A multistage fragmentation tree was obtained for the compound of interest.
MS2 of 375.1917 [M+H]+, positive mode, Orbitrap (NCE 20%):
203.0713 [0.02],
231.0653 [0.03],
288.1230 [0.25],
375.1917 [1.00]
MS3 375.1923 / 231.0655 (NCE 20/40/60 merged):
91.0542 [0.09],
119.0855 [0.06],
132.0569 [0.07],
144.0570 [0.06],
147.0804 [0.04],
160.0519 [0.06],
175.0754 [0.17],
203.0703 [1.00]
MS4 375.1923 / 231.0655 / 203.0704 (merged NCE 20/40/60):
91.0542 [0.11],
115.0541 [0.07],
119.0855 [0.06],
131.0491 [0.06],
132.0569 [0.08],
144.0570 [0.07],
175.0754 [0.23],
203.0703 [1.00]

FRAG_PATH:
C20H27N2O5+, minus C7H16N2O gives C13H11O4+, minus CO gives C12H11O3+
- Predicted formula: C20H26N2O5
- Give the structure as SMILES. Cc1c(CC(=O)NCCCN2CCOCC2)c(=O)oc2c(C)c(O)ccc12
